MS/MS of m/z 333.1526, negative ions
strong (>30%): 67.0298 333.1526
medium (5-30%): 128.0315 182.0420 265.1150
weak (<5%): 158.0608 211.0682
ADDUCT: [M-H]-
FORMULA: C17H20F2N4O
SMILES: CC(C(=O)Nc1ccc(F)c(F)c1)N1CCCC(n2cccn2)C1
INSTRUMENT: Orbitrap ID-X
COLLISION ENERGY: merged NCE 20/45/60
